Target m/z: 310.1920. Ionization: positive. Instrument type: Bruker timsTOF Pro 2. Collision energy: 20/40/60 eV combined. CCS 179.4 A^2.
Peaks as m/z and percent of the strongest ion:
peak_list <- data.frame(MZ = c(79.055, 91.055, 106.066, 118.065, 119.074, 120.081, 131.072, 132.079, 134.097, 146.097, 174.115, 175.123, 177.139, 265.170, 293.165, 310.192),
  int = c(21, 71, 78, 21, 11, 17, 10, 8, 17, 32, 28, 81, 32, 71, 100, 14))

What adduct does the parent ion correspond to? [M+H]+. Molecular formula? C19H23N3O. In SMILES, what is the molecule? Cc1ccccc1N1CCN(C(=O)C(N)c2ccccc2)CC1.
